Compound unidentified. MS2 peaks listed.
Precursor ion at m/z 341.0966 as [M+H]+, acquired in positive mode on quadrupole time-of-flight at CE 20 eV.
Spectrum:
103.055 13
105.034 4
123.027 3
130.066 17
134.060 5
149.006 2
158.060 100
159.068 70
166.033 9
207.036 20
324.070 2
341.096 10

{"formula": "C18H16N2O3S", "smiles": "NC(=O)c1ccc(CS(=O)Cc2coc(-c3ccccc3)n2)cc1", "name": "4-{[(2-phenyl-1,3-oxazol-4-yl)methanesulfinyl]methyl}benzamide"}
